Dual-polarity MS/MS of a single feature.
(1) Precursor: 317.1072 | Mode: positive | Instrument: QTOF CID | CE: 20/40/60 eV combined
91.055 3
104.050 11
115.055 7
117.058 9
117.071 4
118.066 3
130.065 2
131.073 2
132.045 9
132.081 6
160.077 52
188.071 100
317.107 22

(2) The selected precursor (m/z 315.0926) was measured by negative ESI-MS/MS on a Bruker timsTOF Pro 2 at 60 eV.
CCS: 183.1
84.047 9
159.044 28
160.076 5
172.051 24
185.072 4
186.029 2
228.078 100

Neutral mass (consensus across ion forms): 316.0999 from 317.1072 as [M+H]+, 316.0999 from 315.0926 as [M-H]-
Write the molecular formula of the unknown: C15H16N4O2S
Give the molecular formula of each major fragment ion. from the [M-H]- precursor, 185.072 C11H9N2O-; 160.076 C10H10NO-; 159.044 C10H7O2-; 84.047 C4H6NO-
Give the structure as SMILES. CCc1nnc(NC(=O)c2cccc(N3CCCC3=O)c2)s1
